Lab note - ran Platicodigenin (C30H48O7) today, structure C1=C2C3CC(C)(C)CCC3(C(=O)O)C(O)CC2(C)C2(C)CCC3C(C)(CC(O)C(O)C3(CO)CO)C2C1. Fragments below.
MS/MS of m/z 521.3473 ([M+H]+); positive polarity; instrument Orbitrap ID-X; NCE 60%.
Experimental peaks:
# m/z Relative
1 203.143 457
2 187.148 369
3 175.148 240
4 173.132 272
5 159.116 376
6 145.101 538
7 133.101 344
8 131.085 277
9 121.101 395
10 119.085 872
11 109.101 267
12 107.085 478
13 105.069 460
14 95.085 1000
15 93.069 391
16 81.069 276
